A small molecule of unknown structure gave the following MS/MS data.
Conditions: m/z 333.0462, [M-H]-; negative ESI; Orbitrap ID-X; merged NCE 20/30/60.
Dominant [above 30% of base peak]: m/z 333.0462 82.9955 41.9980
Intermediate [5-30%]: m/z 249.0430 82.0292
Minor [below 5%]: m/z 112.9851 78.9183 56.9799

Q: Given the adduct [M-H]-, what is the neutral mass? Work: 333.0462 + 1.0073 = 334.0535 Da.
How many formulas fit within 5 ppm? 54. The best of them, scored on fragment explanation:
C8H19ClN4O4S2 -0.4 ppm, 98%
C11H15ClF4N2OS +1.5 ppm, 98%
C16H15ClN2O2S -2.4 ppm, 97%
C9H14F4N4OS2 -3.1 ppm, 98%
C9H11F5N4O2S +3.6 ppm, 98%
Equally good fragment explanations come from C16H15ClN2O2S and C8H19ClN4O4S2. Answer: C16H15ClN2O2S, with -2.4 ppm error and RDBE 10.
Going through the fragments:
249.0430 C12H10ClN2O2-, loss of C4H4S
82.9955 C4H3S-, loss of C12H11ClN2O2
82.0292 C4H4NO-, loss of C12H10ClNOS
41.9980 CNO-, loss of C15H14ClNOS; cyanate
Which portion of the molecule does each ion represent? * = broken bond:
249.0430 *C(=O)NCC1CC(=O)N(c2ccc(Cl)cc2)C1
82.9955 *c1cccs1
82.0292 *C1CC(=O)N(*)C1
Conclusion: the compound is N1(c2ccc(Cl)cc2)CC(CNC(=O)c2cccs2)CC1=O, formula C16H15ClN2O2S.
